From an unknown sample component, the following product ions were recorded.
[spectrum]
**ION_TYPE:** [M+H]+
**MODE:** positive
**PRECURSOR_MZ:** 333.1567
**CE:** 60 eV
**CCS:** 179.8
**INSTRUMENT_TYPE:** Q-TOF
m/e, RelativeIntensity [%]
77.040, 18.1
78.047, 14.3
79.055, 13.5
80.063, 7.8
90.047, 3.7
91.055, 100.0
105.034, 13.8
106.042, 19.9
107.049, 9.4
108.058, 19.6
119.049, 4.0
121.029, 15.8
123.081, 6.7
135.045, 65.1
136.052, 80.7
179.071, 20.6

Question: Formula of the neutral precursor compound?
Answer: C16H20N4O4
Question: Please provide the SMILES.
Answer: COc1ccc(C(=O)NC2CCOC2c2ncn[nH]2)c(C)c1OC
Question: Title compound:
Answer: 3,4-dimethoxy-2-methyl-N-[(2R,3S)-2-(1H-1,2,4-triazol-5-yl)oxolan-3-yl]benzamide
